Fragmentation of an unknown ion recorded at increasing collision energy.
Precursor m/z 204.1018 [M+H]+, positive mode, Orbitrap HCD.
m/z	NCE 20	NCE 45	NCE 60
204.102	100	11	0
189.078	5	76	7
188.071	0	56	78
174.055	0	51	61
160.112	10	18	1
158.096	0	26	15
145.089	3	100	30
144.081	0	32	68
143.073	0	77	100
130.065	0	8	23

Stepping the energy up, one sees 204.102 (C12H14NO2+) lose its lead to 143.073 (C10H9N+).
{"formula": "C12H13NO2", "smiles": "CC1=Nc2cccc(C(=O)O)c2C1(C)C"}
